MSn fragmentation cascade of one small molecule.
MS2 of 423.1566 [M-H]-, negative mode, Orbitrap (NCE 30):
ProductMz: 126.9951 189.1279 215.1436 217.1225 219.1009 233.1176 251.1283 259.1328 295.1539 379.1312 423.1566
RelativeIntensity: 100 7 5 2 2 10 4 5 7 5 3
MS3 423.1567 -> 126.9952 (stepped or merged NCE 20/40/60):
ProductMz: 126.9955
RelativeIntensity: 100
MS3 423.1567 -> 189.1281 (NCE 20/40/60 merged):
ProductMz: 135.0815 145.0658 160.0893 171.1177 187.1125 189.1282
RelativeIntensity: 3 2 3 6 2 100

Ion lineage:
C22H28ClO6- -(C16H24O5)-> C6H4ClO-
C22H28ClO6- -(C9H11ClO5)-> C13H17O-
{"formula": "C22H29ClO6", "smiles": "O=C(O)CCCC=CCC1C(O)CC(O)C1C=CC(O)COc1cccc(Cl)c1", "name": "cloprostenol"}
